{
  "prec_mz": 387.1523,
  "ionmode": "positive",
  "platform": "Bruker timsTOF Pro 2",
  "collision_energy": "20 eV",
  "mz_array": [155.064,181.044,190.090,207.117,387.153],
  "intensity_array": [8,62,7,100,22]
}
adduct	[M+H]+
fragments	190.090 C8H16NO2S+, 181.044 C8H9N2OS+, 155.064 C7H11N2S+
formula	C16H26N4O3S2
rdbe	6
smiles	CCCS(=O)(=O)N1CCC(NC(=O)Nc2nc3c(s2)CCCC3)CC1
